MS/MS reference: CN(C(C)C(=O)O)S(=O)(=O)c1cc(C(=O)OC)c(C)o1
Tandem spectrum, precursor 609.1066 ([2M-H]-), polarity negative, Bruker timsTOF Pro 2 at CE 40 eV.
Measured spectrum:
strong (>30%): 304.0492 [C11H14NO7S-] 232.0279 [C8H10NO5S-] 203.0016 [C7H7O5S-] 139.0393 [C7H7O3-]
weak (<5%): 102.0551 [C4H8NO2-]
CCS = 220.8
